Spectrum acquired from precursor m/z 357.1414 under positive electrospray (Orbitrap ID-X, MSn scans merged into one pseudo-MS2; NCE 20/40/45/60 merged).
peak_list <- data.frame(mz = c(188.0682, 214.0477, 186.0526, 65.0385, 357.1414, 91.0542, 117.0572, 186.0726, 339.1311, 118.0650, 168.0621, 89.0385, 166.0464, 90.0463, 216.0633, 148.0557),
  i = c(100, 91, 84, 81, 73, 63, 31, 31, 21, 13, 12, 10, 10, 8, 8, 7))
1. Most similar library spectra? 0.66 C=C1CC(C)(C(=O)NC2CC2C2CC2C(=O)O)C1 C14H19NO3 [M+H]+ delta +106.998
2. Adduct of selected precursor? [M+H]+
3. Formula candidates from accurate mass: C17H19F3N2O3 (-1.8 ppm), C25H21Cl (+2.7 ppm), C18H23F2O3P (-3.3 ppm), C12H22F6N2OS (-4.4 ppm); 44 CHNOPSFCl formulas within 5 ppm
4. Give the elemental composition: C17H19F3N2O3
5. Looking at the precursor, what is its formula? C17H20F3N2O3+
6. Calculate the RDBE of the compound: 8
7. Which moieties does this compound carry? carboxylic acid, amide, pyridine, piperidine, trifluoromethyl
8. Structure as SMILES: O=C(O)CC1CCCN(C(=O)c2cc(C3CC3)nc(C(F)(F)F)c2)C1
9. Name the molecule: 2-{1-[2-cyclopropyl-6-(trifluoromethyl)pyridine-4-carbonyl]piperidin-3-yl}acetic acid
